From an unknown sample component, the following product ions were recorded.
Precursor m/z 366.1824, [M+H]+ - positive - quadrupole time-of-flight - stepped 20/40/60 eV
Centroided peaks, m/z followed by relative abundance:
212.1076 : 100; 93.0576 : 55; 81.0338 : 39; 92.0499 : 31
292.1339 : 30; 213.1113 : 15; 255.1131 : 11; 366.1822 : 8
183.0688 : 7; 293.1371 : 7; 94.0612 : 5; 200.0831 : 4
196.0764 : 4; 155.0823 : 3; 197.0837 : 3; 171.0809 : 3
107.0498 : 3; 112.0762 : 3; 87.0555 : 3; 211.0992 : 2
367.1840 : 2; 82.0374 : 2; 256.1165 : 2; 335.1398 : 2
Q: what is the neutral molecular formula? C21H23N3O3
Proposed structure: CC(NC(=O)N(C)Cc1ccco1)c1cccc(OCc2ccccn2)c1
